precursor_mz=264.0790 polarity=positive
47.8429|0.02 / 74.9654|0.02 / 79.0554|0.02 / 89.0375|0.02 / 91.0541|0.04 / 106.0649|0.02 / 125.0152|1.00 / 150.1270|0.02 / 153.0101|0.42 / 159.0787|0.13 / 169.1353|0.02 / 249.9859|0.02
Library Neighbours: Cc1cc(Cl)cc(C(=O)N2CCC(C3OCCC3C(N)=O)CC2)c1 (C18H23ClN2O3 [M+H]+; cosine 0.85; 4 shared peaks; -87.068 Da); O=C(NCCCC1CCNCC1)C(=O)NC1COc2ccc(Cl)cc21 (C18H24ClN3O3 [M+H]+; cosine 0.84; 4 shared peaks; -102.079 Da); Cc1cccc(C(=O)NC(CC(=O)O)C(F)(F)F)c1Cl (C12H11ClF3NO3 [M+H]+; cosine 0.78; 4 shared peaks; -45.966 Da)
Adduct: [M+H-H2O]+
Candidate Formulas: C14H16ClNO3 (+1.5 ppm), C6H14F3N3O6 (-4.2 ppm), C10H9F2N7O (-4.9 ppm), C8H16F4NO3P (+6.7 ppm); 32 CHNOPSFCl formulas within 10 ppm
Formula: C14H16ClNO3
Fragments: 153.0101 C8H6ClO+, 125.0152 C7H6Cl+, 91.0541 C7H7+
Smiles: Cc1c(Cl)cccc1C(=O)NCC1(C(=O)O)CCC1
Name: 1-{[(3-chloro-2-methylphenyl)formamido]methyl}cyclobutane-1-carboxylic acid
Instrument: Bruker timsTOF Pro 2
Collision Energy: 40 eV
Ccs: 163.3
